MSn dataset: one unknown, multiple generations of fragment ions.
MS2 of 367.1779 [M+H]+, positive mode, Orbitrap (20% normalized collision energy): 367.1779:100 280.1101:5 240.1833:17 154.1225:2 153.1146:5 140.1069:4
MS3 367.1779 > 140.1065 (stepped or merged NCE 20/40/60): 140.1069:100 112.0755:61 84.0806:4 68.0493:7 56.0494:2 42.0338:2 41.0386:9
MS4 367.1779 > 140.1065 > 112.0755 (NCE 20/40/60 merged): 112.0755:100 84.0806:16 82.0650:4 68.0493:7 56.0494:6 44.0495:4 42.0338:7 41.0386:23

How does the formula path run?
C19H28ClN2O3+ -(C11H14ClNO2)-> C8H14NO+ -(C2H4)-> C6H10NO+
Elemental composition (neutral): C19H27ClN2O3. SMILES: c1(OC(C)(C)C(=O)NCC2(N3CCOCC3)CCC2)ccc(Cl)cc1.
